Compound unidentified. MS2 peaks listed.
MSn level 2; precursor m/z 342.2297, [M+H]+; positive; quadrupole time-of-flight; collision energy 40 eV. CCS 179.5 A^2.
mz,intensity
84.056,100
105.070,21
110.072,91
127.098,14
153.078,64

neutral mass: 341.2216
precursor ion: C19H28N5O+
fragments: 153.078 C6H9N4O+, 110.072 C5H8N3+, 84.056 C3H6N3+
formula: C19H27N5O
groups: urea, benzene ring
smiles: c1nnc(C(C)NC(=O)NCC2(c3cccc(C)c3)CCCC2)n1C
